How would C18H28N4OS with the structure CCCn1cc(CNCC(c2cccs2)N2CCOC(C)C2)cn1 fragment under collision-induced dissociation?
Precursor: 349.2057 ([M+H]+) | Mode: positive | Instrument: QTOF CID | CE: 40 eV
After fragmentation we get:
strong (>30%): 81.0445 [C4H5N2+] 97.0107 [C5H5S+] 123.0921 [C7H11N2+]
weak (<5%): 102.0918 [C5H12NO+] 111.0258 [C6H7S+] 122.0713 [C6H8N3+] 164.1188 [C9H14N3+] 177.0480 [C9H9N2S+] 219.0949 [C12H15N2S+]
Collision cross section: 181.4
